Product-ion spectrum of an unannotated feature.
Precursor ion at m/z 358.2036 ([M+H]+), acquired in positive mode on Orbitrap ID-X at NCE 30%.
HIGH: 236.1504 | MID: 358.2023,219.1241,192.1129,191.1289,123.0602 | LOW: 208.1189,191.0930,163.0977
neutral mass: 357.1965
precursor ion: C19H25FN5O+
fragments: 236.1504 C11H18N5O+; 219.1241 C11H15N4O+; 192.1129 C10H14N3O+; 191.1289 C10H15N4+; 163.0977 C8H11N4+; 123.0602 C8H8F+
formula: C19H24FN5O
rdbe: 10
groups: amide; secondary amine; aniline nitrogen; benzene ring; pyrrolidine; pyrimidine; aryl fluoride
name: 4-[(3R)-3-{[1-(2-fluorophenyl)ethyl]amino}pyrrolidin-1-yl]-5,6-dimethylpyrimidine-2-carboxamide
smiles: Cc1nc(C(N)=O)nc(N2CCC(NC(C)c3ccccc3F)C2)c1C
